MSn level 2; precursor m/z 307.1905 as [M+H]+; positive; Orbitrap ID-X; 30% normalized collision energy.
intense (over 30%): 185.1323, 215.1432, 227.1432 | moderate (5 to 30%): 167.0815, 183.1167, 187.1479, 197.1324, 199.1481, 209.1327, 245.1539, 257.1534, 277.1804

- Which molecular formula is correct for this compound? C18H26O4
- In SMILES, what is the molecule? COC(=O)CCC1(C)C(C)=CC(=O)C23COCC2CCCC13
